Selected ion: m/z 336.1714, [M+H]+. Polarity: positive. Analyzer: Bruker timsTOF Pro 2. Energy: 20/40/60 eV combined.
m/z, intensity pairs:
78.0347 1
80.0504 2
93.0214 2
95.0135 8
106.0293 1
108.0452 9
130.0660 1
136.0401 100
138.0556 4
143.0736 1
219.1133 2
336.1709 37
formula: C20H21N3O2
smiles: COc1ccc(C(=O)N2CCC(c3c[nH]c4ccccc34)CC2)cn1
name: 3-[1-(6-methoxypyridine-3-carbonyl)piperidin-4-yl]-1H-indole
